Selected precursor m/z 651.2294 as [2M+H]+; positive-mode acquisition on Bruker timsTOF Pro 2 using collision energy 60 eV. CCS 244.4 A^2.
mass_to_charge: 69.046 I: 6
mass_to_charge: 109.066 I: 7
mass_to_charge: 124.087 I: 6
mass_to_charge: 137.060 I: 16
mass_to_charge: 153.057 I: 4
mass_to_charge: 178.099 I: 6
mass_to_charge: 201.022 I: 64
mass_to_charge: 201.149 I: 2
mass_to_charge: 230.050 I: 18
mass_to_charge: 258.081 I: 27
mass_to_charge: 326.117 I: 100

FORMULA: C14H19N3O4S
SMILES: COc1ccc(OC)c(S(=O)(=O)NCCCn2ccnc2)c1
